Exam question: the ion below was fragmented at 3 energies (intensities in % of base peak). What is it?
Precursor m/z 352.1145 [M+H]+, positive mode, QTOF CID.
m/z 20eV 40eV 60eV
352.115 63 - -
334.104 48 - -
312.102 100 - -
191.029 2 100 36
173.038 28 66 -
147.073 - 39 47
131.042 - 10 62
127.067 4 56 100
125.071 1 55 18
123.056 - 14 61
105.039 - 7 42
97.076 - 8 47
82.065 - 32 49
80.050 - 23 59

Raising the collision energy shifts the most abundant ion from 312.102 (C13H18N3O4S+) to 127.067 (C6H8FN2+).
{"fragments": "334.104 C13H18F2N3O3S+, 312.102 C13H18N3O4S+, 173.038 C6H9N2O2S+, 147.073 C6H9F2N2+, 131.042 C5H5F2N2+, 127.067 C6H8FN2+, 97.076 C5H9N2+, 82.065 C5H8N+", "formula": "C13H19F2N3O4S", "name": "2-(1-{[4-(difluoromethyl)-1,3-dimethyl-1H-pyrazol-5-yl]sulfonyl}piperidin-3-yl)acetic acid", "smiles": "Cc1nn(C)c(S(=O)(=O)N2CCCC(CC(=O)O)C2)c1C(F)F"}
